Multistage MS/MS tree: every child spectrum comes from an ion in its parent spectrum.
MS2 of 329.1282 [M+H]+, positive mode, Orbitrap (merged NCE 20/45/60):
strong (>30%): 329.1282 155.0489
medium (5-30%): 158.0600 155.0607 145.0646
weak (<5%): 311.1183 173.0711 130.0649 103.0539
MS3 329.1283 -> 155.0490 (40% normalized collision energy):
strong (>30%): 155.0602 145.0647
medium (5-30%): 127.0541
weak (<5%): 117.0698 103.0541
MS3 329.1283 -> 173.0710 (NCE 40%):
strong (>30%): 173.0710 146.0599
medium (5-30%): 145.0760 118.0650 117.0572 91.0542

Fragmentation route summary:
C21H17N2O2+ -(C10H10N2O)-> C11H7O+
C21H17N2O2+ -(C11H8O)-> C10H9N2O+
1. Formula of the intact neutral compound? C21H16N2O2
2. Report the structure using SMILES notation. c1coc(-c2cncc(CNC(=O)c3cccc4ccccc34)c2)c1
